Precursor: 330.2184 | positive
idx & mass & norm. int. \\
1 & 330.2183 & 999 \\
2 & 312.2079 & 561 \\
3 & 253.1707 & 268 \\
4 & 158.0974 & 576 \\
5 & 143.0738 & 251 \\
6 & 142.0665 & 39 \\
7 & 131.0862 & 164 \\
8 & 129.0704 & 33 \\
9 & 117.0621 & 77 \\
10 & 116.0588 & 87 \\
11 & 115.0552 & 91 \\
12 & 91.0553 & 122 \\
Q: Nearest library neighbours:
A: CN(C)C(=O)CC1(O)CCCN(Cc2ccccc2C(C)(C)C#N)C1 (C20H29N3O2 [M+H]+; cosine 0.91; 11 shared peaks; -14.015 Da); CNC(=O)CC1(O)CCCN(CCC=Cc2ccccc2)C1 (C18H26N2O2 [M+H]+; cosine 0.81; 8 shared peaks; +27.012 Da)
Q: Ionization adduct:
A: [M+H]+
Q: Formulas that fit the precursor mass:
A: C16H28FN3O3 (-1.1 ppm), C11H29ClFN7O (+1.5 ppm), C19H27N3O2 (+2.4 ppm), C9H28FN9OS (-3.1 ppm), C14H28ClN7 (+5.0 ppm); 20 CHNOPSFCl formulas within 10 ppm
Q: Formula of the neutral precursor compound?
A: C19H27N3O2
Q: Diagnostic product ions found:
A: 91.0553 = benzyl/tropylium
Q: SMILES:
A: CNC(=O)CC1(O)CCCN(Cc2ccccc2C(C)(C)C#N)C1
Q: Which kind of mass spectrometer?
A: Bruker timsTOF Pro 2
Q: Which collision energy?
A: 20/40/60 eV combined
Q: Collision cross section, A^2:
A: 177.2
